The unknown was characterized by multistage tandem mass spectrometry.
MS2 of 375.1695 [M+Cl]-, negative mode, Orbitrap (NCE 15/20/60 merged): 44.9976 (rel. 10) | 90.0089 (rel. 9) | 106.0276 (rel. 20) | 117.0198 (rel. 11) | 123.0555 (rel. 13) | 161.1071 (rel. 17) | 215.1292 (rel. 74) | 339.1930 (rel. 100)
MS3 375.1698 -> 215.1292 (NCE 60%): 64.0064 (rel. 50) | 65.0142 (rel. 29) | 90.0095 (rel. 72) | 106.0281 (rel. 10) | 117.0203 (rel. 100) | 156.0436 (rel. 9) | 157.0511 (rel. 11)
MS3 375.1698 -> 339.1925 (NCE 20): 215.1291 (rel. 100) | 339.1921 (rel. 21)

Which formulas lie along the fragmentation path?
C18H24ClN6O- -(C6H9ClN2O)-> C12H15N4-
C18H24ClN6O- -(ClH)-> C18H23N6O-
Best-fit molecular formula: C18H24N6O
Annotated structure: CCCC(CCC)C(=O)Nc1c(C#N)cnn1-c1nc(C)cc(C)n1
